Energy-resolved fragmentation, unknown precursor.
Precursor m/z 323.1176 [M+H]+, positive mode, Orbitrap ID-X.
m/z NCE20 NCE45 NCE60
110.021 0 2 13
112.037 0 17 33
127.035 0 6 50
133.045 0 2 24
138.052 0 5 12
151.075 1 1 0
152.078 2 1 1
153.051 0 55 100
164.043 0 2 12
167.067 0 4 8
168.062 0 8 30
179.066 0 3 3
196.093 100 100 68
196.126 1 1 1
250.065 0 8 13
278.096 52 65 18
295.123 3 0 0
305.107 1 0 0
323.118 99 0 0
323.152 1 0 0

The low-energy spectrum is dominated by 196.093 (C11H12F2N+), the high-energy spectrum by 153.051 (C9H7F2+).
Q: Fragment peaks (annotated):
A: 278.096 C13H13F5N+; 250.065 C11H9F5N+; 196.093 C11H12F2N+; 168.062 C9H8F2N+; 164.043 C10H6F2+; 153.051 C9H7F2+; 138.052 C5H7F3N+; 133.045 C9H6F+
Q: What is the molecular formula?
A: C14H15F5N2O
Q: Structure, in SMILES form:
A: NC1CCC(c2cccc(F)c2F)CN(CC(F)(F)F)C1=O
